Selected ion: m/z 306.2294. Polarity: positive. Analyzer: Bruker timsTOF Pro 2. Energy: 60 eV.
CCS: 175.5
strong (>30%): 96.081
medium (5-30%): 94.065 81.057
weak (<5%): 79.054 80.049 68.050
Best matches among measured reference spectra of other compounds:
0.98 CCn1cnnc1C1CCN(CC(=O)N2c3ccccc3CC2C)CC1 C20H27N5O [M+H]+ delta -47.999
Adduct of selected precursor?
[M+H]+
Provide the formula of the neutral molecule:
C16H27N5O
Write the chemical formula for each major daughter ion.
96.081 C6H10N+; 94.065 C6H8N+; 81.057 C5H7N+
Structure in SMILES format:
CCn1cnnc1C1CCN(CC(=O)N2CCCCC2)CC1
